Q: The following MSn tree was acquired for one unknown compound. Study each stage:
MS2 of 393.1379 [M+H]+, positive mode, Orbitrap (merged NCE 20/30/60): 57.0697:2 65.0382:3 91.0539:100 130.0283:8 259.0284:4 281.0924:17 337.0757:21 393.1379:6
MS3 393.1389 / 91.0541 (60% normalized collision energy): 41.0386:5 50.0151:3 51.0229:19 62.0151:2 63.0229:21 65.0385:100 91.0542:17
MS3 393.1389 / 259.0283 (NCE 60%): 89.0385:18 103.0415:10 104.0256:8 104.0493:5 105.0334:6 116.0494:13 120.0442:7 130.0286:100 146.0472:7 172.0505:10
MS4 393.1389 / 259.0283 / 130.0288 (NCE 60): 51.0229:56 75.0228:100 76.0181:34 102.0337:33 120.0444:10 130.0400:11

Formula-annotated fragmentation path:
C21H21N4O2S+, minus C14H14N4O2S gives C7H7+
C21H21N4O2S+, minus C10H14 gives C11H7N4O2S+, minus C3H3N3OS gives C8H4NO+
{"formula": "C21H20N4O2S", "smiles": "CCC(C)Sc1nnc(-c2nn(Cc3ccccc3)c(=O)c3ccccc23)o1"}
